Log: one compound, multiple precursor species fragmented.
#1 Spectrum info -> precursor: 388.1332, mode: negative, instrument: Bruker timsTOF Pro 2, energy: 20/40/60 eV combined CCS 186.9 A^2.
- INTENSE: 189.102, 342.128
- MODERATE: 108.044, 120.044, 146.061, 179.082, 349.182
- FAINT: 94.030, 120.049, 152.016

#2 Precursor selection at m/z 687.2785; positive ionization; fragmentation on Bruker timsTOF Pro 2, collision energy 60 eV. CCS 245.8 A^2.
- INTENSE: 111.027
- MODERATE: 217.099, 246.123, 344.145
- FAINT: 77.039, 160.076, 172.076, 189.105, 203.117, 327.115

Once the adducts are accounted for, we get 343.1350 from 388.1332 as [M+HCOO]-, 343.1356 from 687.2785 as [2M+H]+.
formula	C18H21N3O2S
fragments	from the [2M+H]+ precursor, 246.123 C13H16N3O2+, 217.099 C12H13N2O2+, 111.027 C6H7S+
smiles	C1C2CC(CN1C(=O)NCc1cc(C)cs1)c1cccc(=O)n1C2
